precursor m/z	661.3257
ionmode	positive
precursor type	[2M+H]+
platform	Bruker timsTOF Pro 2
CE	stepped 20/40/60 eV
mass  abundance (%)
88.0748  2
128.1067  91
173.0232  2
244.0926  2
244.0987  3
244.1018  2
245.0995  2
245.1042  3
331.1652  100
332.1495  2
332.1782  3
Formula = C18H22N2O4
Precursor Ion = C36H45N4O8+
Fragments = 331.1652 C18H23N2O4+; 128.1067 C7H14NO+
Smiles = CC(C)(CNC(=O)c1coc2ccccc2c1=O)N1CCOCC1
